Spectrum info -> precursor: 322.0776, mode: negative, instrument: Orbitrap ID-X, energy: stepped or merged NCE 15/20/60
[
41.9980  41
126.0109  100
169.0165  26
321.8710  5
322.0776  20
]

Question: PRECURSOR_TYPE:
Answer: [M-H]-
Question: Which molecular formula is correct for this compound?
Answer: C15H18ClN3OS
Question: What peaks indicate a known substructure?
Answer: 41.9980 = cyanate
Question: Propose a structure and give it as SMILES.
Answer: CN(C)C(CNC(=O)Nc1ccc(Cl)cc1)c1cccs1
